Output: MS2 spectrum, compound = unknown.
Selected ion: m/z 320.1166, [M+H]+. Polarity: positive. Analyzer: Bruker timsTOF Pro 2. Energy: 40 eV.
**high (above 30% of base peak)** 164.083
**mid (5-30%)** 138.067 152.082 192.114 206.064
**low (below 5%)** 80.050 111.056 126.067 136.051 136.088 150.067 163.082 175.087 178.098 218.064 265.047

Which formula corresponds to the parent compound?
C16H18ClN3O2
Tentative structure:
Cn1ccnc(N2CCCC(Oc3ccccc3Cl)C2)c1=O
